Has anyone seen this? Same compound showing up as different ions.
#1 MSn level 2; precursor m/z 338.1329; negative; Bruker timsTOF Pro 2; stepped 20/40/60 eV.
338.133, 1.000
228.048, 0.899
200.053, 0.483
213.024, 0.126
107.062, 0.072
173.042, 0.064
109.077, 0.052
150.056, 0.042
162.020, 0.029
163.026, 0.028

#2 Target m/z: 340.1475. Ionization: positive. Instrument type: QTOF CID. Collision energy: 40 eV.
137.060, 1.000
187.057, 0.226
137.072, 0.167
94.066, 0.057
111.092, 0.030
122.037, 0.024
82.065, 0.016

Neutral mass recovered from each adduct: 339.1402 from 338.1329 as [M-H]-; 339.1402 from 340.1475 as [M+H]+.
1. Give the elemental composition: C16H19F2N3O3
2. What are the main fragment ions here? from the [M+H]+ precursor, 187.057 C9H9F2O2+, 111.092 C6H11N2+, 94.066 C6H8N+
3. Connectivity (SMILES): COc1cc(CNC(=O)N2CCC(C#N)CC2)ccc1OC(F)F
